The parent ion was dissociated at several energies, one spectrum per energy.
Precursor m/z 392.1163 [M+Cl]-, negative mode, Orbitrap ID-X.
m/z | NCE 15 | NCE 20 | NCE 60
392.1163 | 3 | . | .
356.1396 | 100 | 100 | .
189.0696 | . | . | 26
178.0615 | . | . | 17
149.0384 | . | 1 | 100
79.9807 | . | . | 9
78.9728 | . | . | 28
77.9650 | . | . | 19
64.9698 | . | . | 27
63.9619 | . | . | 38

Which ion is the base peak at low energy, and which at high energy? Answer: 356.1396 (C14H22N5O4S-) and 149.0384 (C4H9N2O2S-), respectively.
Q: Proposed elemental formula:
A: C14H23N5O4S
Q: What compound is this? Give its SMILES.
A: Cn1c(N2CCC(NS(=O)(=O)N3CCCC3)C2)cc(=O)n(C)c1=O
